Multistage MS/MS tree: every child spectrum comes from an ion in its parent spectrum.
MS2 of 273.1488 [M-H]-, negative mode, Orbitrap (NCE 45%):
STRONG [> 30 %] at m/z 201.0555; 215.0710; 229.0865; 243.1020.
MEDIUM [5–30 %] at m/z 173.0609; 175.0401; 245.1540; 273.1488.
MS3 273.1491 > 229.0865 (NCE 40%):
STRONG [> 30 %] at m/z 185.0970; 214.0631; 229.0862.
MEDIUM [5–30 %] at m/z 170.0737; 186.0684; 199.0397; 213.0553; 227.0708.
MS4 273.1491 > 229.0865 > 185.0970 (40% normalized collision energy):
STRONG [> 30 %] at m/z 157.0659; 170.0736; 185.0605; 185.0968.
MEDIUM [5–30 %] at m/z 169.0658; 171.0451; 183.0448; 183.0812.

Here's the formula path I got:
C17H21O3- -(C3H8)-> C14H13O3- -(CO2)-> C13H13O-
MolecularFormula:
C17H22O3
What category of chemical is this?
Organooxygen compounds / Carbonyl compounds
Structural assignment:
CCC(C)C=C(C)C=Cc1cc(O)c(C)c(O)c1C=O
